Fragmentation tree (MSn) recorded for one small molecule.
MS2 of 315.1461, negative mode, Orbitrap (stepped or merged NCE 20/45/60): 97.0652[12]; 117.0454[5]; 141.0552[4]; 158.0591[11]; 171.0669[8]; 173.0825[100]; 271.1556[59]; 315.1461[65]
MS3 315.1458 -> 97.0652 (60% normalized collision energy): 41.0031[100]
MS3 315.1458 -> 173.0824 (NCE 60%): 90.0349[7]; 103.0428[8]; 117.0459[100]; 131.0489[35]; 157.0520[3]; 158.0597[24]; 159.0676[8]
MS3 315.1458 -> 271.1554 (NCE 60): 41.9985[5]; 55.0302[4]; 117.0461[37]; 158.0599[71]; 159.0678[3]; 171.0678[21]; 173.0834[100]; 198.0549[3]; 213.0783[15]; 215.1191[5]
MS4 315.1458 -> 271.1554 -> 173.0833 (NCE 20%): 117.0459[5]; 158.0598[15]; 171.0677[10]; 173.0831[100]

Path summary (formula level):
C16H19N4O3- -(C10H10N4O2)-> C6H9O-
C16H19N4O3- -(C7H10O3)-> C9H9N4-
C16H19N4O3- -(CO2)-> C15H19N4O- -(C6H10O)-> C9H9N4-
What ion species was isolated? [M-H]-. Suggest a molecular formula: C16H20N4O3. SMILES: Cn1cnnc1-c1cccc(NC(=O)CC(C)(C)CC(=O)O)c1.
